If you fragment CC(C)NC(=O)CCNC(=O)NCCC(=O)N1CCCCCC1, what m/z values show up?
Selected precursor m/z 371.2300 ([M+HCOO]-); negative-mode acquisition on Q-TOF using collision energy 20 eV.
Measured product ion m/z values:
129.103	171
172.109	999
325.225	474
325.236	74
371.228	99
